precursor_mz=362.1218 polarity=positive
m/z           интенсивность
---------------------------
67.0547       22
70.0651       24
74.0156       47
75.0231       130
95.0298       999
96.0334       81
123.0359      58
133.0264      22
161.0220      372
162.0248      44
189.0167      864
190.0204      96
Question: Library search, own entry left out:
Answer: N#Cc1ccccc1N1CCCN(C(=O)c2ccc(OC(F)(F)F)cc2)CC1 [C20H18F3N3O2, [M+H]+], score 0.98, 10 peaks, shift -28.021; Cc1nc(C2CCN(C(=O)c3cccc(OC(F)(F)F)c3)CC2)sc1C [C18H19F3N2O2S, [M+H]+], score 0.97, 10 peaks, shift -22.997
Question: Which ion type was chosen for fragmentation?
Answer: [M+H]+
Question: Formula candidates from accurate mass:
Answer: C16H18F3NO5 (+2.3 ppm), C10H20FN3O10 (+3.5 ppm), C12H25Cl2N3O5 (-7.2 ppm), C14H26ClF2NOS2 (+9.1 ppm); 90 CHNOPSFCl formulas within 10 ppm
Question: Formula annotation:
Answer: C16H18F3NO5
Question: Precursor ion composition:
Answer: C16H19F3NO5+
Question: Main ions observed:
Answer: 189.0167 C8H4F3O2+; 161.0220 C7H4F3O+; 75.0231 C6H3+; 74.0156 C6H2+
Question: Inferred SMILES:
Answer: O=C(O)CCN(C(=O)c1ccc(OC(F)(F)F)cc1)C1CCOCC1
Question: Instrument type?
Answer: Bruker timsTOF Pro 2
Question: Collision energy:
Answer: 60 eV
Question: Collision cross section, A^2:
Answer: 178.5
